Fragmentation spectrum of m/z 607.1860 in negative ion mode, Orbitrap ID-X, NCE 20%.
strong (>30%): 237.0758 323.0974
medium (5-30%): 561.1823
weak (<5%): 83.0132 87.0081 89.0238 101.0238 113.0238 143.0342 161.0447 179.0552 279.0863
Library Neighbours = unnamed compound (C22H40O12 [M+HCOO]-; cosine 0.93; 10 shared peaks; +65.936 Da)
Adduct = [M+HCOO]-
Neutral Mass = 562.1898
Candidate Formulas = C21H26N10O9 (-1.1 ppm), C29H35FO6S2 (+3.4 ppm), C24H34O15 (-3.5 ppm); 316 CHNOPSFCl formulas within 5 ppm
Formula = C24H34O15
Fragments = 561.1823 C24H33O15-, 323.0974 C12H19O10-, 237.0758 C12H13O5-
Smiles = OC1C(CO)OC(OC2(CO)OC(CO)C(O)C2OC(=O)C=Cc2cc(OC)c(OC)c(OC)c2)C(O)C1O
Name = Glomeratose A
